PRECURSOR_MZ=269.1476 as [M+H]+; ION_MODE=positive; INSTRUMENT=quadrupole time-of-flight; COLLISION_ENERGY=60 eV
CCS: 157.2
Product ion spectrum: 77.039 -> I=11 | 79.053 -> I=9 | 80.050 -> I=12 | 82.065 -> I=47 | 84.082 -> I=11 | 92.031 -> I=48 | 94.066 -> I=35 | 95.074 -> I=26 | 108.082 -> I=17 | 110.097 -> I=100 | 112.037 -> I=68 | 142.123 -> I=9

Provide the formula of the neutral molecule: C11H19F3N2O2
Functional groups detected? amide; methoxy; tertiary amine; piperidine; trifluoromethyl
Give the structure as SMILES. COCC1CCCN(CC(=O)NCC(F)(F)F)C1
What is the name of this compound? 2-[3-(methoxymethyl)piperidin-1-yl]-N-(2,2,2-trifluoroethyl)acetamide
